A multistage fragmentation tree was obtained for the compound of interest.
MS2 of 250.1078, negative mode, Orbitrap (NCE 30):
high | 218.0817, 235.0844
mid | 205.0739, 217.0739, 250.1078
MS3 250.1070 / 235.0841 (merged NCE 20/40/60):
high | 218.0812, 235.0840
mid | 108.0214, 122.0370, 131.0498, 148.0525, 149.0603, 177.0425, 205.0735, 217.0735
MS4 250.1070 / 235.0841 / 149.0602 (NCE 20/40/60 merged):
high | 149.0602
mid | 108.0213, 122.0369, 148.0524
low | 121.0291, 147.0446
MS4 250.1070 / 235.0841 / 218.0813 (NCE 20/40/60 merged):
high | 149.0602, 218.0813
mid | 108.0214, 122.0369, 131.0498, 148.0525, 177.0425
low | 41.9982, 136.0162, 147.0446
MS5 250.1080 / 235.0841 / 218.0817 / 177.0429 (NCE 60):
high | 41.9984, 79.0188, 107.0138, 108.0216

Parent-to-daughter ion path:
C13H16NO4-, minus CH3 gives C12H13NO4-, minus C3H4NO2 gives C9H9O2-
C13H16NO4-, minus CH3 gives C12H13NO4-, minus HO gives C12H12NO3-, minus C3H5 gives C9H7NO3-
Adduct: [M-H]-
Formula: C13H17NO4
Smiles: Oc1c(OC)cc(CC=C)cc1C(=O)NCCO
Name: Alibendol
